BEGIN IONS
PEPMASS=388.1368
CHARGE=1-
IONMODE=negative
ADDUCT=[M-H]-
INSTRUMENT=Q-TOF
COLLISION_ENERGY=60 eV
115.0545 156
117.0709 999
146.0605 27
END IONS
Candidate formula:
C21H21F2NO4
Product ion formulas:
117.0709 C9H9-; 115.0545 C9H7-
Which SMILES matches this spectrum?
Cc1cc(C(=O)N2CC(C(=O)O)C(c3ccccc3)C2)cc(C)c1OC(F)F
